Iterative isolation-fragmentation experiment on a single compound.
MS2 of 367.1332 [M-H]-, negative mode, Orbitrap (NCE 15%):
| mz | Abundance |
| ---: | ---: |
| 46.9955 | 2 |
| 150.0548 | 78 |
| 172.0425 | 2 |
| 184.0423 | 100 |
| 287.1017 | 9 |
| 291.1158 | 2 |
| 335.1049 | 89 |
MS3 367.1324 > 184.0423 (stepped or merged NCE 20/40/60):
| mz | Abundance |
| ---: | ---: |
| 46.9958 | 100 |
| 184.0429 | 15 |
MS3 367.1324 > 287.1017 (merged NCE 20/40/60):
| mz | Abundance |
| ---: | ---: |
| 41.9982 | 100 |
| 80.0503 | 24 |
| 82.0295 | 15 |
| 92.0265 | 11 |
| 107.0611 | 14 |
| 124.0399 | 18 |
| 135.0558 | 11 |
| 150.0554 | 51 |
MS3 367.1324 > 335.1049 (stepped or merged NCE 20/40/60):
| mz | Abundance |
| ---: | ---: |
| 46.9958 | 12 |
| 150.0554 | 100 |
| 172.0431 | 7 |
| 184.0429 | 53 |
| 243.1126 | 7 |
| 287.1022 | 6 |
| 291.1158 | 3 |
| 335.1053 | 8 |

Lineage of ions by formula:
C17H23N2O5S- -(C2H8OS)-> C15H15N2O4-
C17H23N2O5S- -(CH4O)-> C16H19N2O4S-
{"formula": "C17H24N2O5S", "smiles": "COC(=O)C(CCSC)NC(=O)CCNC(=O)c1cccc(OC)c1"}
